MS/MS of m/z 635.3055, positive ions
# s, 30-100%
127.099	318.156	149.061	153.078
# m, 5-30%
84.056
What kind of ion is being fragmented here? [2M+H]+
Identify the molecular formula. C15H19N5O3
Top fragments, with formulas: 318.156 C15H20N5O3+; 153.078 C6H9N4O+; 149.061 C9H9O2+; 127.099 C5H11N4+; 84.056 C3H6N3+
Which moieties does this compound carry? urea; benzene ring
Enter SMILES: CC(NC(=O)NCc1ccc2c(c1)OCCO2)c1nncn1C
MS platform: Bruker timsTOF Pro 2
CE: 40 eV
CCS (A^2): 237.6
